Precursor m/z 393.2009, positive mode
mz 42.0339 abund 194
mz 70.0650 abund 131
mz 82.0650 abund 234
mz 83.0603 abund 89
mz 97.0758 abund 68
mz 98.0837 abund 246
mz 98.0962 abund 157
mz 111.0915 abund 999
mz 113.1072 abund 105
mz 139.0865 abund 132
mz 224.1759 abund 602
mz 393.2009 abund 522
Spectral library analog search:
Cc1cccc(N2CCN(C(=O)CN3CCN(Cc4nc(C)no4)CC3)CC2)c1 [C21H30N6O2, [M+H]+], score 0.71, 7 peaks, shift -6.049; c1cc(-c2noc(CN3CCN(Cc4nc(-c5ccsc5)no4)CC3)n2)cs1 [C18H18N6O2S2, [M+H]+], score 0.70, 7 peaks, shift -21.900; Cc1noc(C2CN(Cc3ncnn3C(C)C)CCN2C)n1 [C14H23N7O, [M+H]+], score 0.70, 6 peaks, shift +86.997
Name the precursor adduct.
[M+Na]+
Possible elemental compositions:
C19H26N6O2 (-0.1 ppm), C11H28ClFN10O (-0.9 ppm), C11H30N8O4S (+1.6 ppm), C16H35FN2O2S2 (-1.9 ppm); 24 CHNOPSFCl formulas within 5 ppm
Composition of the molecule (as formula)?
C19H26N6O2
What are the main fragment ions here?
224.1759 C12H22N3O+, 111.0915 C6H11N2+, 98.0837 C5H10N2+, 82.0650 C5H8N+, 42.0339 C2H4N+
Give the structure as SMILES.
O=C(CN1CCN(Cc2nc(-c3ccccn3)no2)CC1)N1CCCCC1
MS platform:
Orbitrap ID-X, MSn scans merged into one pseudo-MS2
Collision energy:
merged NCE 20/40/45/60
